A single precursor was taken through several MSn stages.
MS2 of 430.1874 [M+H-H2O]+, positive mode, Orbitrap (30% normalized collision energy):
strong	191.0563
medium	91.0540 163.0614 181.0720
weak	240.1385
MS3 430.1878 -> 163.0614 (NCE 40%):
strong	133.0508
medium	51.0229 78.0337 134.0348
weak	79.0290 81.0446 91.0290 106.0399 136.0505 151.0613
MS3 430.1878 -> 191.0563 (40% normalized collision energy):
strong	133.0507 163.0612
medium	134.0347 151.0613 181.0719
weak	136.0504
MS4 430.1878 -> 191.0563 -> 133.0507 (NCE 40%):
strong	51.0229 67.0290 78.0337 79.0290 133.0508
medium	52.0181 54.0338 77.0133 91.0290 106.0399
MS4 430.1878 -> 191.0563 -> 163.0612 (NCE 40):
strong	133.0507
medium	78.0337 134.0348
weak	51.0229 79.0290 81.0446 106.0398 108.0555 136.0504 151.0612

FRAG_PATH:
C24H24N5O3+ -(C17H17NO2)-> C7H7N4O+
C24H24N5O3+ -(C16H17NO)-> C8H7N4O2+ -(C2H2O2)-> C6H5N4+
C24H24N5O3+ -(C16H17NO)-> C8H7N4O2+ -(CO)-> C7H7N4O+
What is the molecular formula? C24H25N5O4. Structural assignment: COc1cccc(C(O)CN(Cc2ccccc2)C(=O)Cn2cnc3c(cnn3C)c2=O)c1.
